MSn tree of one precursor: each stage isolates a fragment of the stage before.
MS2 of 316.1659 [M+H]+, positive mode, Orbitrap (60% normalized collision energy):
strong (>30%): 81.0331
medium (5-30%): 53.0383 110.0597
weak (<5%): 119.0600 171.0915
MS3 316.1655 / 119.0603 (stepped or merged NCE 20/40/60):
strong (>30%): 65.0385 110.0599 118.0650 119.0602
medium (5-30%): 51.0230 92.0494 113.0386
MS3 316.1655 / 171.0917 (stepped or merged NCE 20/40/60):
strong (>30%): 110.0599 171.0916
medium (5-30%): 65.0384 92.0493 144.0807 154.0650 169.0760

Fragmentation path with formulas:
C17H22N3O3+, minus C10H15NO3 gives C7H7N2+
C17H22N3O3+, minus C6H11NO3 gives C11H11N2+
Q: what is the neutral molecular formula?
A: C17H21N3O3
Q: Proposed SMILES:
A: O=C(NC1CCOCC1)N(Cc1ccccn1)Cc1ccco1
